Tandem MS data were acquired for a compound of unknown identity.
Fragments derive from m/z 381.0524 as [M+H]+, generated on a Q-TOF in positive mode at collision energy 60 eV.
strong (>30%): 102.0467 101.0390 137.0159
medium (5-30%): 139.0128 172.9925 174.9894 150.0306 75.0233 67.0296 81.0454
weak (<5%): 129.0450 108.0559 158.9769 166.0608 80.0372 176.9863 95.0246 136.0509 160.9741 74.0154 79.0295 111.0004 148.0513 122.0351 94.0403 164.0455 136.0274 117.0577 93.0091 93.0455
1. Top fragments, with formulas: 137.0159 C8H6Cl+, 102.0467 C8H6+, 101.0390 C8H5+
2. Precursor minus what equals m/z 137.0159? C8H9ClN4O3
3. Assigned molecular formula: C16H14Cl2N4O3
4. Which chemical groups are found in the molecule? amide; benzene ring; aryl chloride
5. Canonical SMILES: Cc1onc2c(=O)n(C)nc(C(=O)NCCc3c(Cl)cccc3Cl)c12
